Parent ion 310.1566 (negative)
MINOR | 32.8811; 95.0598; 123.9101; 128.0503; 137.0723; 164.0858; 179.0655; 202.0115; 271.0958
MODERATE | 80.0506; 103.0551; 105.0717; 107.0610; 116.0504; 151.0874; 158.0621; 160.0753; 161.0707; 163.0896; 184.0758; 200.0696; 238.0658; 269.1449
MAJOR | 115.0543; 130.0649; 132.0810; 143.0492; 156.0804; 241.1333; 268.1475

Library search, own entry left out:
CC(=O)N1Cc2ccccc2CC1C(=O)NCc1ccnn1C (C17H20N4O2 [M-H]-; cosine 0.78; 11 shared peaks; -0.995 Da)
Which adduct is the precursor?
[M-H]-
Enter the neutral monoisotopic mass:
311.1634
Formula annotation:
C18H21N3O2
Neutral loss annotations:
C2H2O (ketene) to 268.1475
Total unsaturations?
10
What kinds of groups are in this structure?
amide; benzene ring
Output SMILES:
CC(=O)N1Cc2ccccc2CC1C(=O)NCc1cccn1C
MS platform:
Bruker timsTOF Pro 2
Energy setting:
40 eV
Collision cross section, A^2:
174.6
